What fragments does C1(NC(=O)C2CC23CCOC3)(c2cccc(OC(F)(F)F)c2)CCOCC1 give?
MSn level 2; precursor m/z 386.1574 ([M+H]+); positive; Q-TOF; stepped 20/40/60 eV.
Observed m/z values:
142.0866  100 C7H12NO2+; 124.0757  24 C7H10NO+;
81.0698  19 C6H9+; 125.0601  16 C7H9O2+;
112.0757  16 C6H10NO+; 175.0365  16 C8H6F3O+;
245.0787  16 C12H12F3O2+; 386.1577  12 C19H23F3NO4+
CCS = 184.6
